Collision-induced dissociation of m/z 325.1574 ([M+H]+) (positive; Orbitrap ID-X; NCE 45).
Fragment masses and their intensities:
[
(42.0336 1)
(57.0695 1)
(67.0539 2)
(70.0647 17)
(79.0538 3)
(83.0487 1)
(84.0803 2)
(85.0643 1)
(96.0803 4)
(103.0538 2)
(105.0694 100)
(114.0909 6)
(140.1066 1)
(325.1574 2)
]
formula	C16H24N2O3S
smiles	C1(N2CC(NS(=O)(=O)CCc3ccccc3)C2)CCOCC1
